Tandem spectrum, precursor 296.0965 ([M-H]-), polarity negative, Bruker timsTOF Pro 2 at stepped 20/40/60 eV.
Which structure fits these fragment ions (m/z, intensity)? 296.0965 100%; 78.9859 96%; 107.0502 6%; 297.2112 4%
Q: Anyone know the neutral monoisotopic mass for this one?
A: 297.1035
Q: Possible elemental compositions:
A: C14H19NO4S (+1.0 ppm), C12H16FN5OS (-7.3 ppm), C14H16FNO5 (+8.5 ppm), C14H20ClN3S (-9.7 ppm); 32 CHNOPSFCl formulas within 10 ppm
Q: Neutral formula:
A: C14H19NO4S
Q: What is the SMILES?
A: CS(=O)(=O)CC1(CNC(=O)c2occ3c2CCC3)CC1
